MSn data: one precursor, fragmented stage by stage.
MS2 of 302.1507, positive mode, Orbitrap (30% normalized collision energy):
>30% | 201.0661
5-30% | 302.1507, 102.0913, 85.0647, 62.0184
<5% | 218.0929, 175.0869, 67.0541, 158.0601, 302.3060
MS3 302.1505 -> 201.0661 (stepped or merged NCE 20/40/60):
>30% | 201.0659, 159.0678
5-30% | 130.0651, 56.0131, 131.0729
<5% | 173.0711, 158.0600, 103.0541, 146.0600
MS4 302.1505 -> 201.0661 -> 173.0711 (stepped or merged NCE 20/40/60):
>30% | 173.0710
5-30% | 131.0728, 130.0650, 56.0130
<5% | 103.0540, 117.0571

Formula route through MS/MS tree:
C16H20N3O3+ -(C5H11NO)-> C11H9N2O2+ -(CO)-> C10H9N2O+
Which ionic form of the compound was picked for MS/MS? [M+H]+
What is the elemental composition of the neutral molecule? C16H19N3O3
Structure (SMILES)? O=C(NCc1cncc(-c2ccoc2)c1)NC1CCOCC1
